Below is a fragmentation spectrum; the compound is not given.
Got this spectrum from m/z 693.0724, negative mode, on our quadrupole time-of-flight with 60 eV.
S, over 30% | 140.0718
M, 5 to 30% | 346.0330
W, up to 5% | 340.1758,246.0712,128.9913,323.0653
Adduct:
[2M-H]-
What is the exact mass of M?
347.0394
Annotated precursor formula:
C28H29Cl2F2N2O8S2-
Which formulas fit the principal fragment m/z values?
140.0718 C7H10NO2-
Write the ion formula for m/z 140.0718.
C7H10NO2-
Provide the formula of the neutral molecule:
C14H15ClFNO4S
What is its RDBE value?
7
Detected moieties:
carboxylic acid; sulfonamide; benzene ring; pyrrolidine; aryl fluoride; aryl chloride
Connectivity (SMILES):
O=C(O)C1CC2CCC1N2S(=O)(=O)Cc1c(F)cccc1Cl
